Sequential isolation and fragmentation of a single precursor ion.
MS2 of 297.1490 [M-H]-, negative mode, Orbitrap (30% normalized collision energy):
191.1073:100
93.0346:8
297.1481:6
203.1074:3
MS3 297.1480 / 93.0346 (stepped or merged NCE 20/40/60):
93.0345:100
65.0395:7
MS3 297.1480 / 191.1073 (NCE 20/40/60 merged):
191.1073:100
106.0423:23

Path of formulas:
C19H21O3-, minus C13H16O2 gives C6H5O-
C19H21O3-, minus C7H6O gives C12H15O2-
{"formula": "C19H22O3", "np_class": "Shikimates and Phenylpropanoids; Diarylheptanoids", "smiles": "O=C(CCCCc1ccc(O)cc1)CCc1ccc(O)cc1", "name": "Acerogenin G", "reported_from": "Parthenocissus tricuspidata, Curcuma kwangsiensis, Acer maximowiczianum"}
